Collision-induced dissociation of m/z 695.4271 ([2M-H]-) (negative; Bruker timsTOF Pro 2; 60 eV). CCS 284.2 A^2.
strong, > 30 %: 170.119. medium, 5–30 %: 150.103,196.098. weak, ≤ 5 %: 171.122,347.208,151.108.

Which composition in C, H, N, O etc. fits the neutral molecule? C18H28N4O3. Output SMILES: CC(C)Cc1ncc(NC(=O)NC(C)C2CC(C(=O)O)C2(C)C)cn1.
